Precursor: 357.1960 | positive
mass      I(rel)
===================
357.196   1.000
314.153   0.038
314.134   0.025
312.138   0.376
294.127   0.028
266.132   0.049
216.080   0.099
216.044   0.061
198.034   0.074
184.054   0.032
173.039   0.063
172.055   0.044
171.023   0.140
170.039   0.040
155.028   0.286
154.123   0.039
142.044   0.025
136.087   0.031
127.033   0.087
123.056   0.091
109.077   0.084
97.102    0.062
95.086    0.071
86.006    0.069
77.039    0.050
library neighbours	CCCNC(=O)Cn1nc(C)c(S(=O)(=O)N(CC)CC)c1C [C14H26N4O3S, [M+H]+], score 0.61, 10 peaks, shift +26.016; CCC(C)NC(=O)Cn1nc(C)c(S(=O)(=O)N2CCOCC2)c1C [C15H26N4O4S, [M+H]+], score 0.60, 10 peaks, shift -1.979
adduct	[M+H]+
neutral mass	356.1882
formula	C16H28N4O3S
fragments	312.138 C14H22N3O3S+, 216.080 C8H14N3O2S+, 155.028 C6H7N2OS+
smiles	Cc1nn(CC(=O)NCC2CCCCC2)c(C)c1S(=O)(=O)N(C)C
instrument	Bruker timsTOF Pro 2
collision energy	20/40/60 eV combined
ccs	194.3
